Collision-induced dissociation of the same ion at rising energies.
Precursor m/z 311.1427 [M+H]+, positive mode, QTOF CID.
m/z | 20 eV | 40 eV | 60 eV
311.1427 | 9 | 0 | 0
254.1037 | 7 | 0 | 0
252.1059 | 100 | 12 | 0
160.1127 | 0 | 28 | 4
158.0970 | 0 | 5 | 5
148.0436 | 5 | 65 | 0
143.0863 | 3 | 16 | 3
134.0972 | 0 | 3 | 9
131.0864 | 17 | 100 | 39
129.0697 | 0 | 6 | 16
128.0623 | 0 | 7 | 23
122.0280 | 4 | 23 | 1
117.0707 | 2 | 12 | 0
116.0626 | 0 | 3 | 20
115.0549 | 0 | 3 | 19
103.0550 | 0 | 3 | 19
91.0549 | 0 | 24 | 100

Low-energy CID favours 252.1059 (C13H18NO2S+), whereas high-energy CID favours 91.0549 (C7H7+).
Propose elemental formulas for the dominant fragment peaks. 252.1059 C13H18NO2S+, 160.1127 C11H14N+, 148.0436 C5H10NO2S+, 143.0863 C11H11+, 131.0864 C10H11+, 129.0697 C10H9+, 128.0623 C10H8+, 122.0280 C3H8NO2S+. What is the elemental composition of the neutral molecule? C15H22N2O3S. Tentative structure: CCS(=O)(=O)N1CCC(C(=O)NC)(c2ccccc2)CC1. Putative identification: 1-(ethanesulfonyl)-N-methyl-4-phenylpiperidine-4-carboxamide.
